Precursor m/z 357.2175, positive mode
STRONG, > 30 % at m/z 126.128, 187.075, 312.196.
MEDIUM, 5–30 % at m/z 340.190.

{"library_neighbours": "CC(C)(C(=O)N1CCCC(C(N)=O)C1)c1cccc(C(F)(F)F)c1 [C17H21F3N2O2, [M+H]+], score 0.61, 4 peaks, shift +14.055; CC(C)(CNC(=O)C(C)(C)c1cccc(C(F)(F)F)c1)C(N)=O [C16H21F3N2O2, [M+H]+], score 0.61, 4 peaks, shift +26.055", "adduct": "[M+H]+", "neutral_mass": "356.2100", "formula": "C21H28N2O3", "rdbe": "9", "smiles": "CC1(C)CCC(NC(=O)C2CC23CCOc2ccccc23)(C(N)=O)CC1", "instrument": "Orbitrap ID-X", "collision_energy": "20% (normalized)"}
